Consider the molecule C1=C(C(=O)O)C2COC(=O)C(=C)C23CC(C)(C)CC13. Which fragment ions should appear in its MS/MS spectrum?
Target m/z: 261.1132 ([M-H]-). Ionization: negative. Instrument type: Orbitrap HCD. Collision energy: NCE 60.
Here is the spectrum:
{"masses": [147.1175, 157.1016, 165.0920, 173.1328],
 "heights": [100, 55, 53, 82],
 "annotation": ["C11H15-", "C12H13-", "C10H13O2-", "C13H17-"]}
